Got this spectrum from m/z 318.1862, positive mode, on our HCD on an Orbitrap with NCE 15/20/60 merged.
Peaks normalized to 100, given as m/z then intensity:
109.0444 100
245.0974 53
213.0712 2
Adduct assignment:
[M+H]+
What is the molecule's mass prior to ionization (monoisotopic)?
317.1791
Formula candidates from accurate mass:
C19H24FNO2 (-0.6 ppm), C9H22F3N7O2 (+0.7 ppm), C10H26F2N5O2P (-0.9 ppm), C11H26ClF2N5O (-1.5 ppm), C14H25ClFN5 (+2.1 ppm); 11 CHNOPSFCl formulas within 5 ppm
Write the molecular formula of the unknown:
C19H24FNO2
Top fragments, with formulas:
245.0974 C15H14FO2+; 109.0444 C7H6F+
Identify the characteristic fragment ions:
109.0444 = fluorobenzyl
Output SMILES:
c1ccc(F)c(COc2ccc(CNC(C)(C)C)cc2OC)c1
